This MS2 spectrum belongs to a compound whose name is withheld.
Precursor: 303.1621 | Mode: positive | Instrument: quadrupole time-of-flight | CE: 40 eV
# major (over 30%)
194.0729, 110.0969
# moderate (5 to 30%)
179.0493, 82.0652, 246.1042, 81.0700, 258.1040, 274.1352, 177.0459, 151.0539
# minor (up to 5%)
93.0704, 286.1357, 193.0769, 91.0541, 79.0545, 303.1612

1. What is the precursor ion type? [M+H]+
2. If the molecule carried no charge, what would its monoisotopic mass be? 302.1543
3. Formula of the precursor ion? C16H20FN4O+
4. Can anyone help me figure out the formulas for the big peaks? 274.1352 C15H17FN3O+, 258.1040 C14H13FN3O+, 246.1042 C13H13FN3O+, 194.0729 C9H9FN3O+, 177.0459 C9H6FN2O+, 110.0969 C7H12N+, 82.0652 C5H8N+, 81.0700 C6H9+
5. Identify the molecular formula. C16H19FN4O
6. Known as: N-{5-azaspiro[3.4]octan-8-yl}-8-fluoro-7-methoxyquinazolin-4-amine
7. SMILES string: COc1ccc2c(NC3CCNC34CCC4)ncnc2c1F
